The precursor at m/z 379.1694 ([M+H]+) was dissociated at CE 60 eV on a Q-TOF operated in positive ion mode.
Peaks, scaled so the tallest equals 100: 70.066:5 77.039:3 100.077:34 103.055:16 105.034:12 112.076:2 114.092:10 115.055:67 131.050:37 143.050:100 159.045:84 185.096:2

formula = C19H26N2O4S
groups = tertiary amine, sulfonamide, benzene ring, morpholine
smiles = CCCOc1ccc(S(=O)(=O)NCCN2CCOCC2)c2ccccc12
